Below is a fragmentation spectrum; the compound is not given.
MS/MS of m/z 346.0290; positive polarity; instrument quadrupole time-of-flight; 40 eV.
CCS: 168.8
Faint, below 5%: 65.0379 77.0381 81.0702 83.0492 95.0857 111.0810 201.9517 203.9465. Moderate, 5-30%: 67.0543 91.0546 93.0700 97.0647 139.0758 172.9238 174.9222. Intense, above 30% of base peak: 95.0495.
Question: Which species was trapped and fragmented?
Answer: [M+H]+
Question: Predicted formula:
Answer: C13H16BrNO5
Question: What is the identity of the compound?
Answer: 3-[(5-bromofuran-2-yl)formamido]-2-(oxan-4-yl)propanoic acid
Question: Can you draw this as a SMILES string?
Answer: O=C(NCC(C(=O)O)C1CCOCC1)c1ccc(Br)o1
